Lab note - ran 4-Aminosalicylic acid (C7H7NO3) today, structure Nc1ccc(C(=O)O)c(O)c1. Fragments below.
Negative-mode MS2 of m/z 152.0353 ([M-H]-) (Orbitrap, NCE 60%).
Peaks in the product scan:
Product m/z	relative abundance (%)	label
40.0188	67
41.0029	29
41.9981	18
65.9981	19
66.0344	100
67.0184	40
108.0450	45	C6H6NO-
